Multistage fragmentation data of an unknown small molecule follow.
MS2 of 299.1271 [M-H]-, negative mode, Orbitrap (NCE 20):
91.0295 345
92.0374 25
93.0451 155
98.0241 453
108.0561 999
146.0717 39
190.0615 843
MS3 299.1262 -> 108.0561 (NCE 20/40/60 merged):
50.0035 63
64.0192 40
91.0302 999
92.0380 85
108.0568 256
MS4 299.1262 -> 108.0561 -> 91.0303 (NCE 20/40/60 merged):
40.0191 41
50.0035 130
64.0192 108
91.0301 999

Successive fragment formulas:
C14H15N6O2- -(C9H9N3O2)-> C5H6N3- -(H3N)-> C5H3N2-
1. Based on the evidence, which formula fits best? C14H16N6O2
2. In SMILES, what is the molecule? O=C(CCC(=O)NN=Cc1ccc[nH]1)NN=Cc1ccc[nH]1
